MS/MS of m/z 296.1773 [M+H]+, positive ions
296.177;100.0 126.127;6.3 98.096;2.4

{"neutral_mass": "295.1703", "formula": "C17H26ClNO", "class": "Benzene and substituted derivatives / Halobenzenes", "groups": "tertiary amine; benzene ring; piperidine; aryl chloride", "smiles": "Clc1ccc(CCCOCCCN2CCCCC2)cc1", "name": "Pitolisant", "instrument": "Orbitrap ID-X", "collision_energy": "NCE 20"}
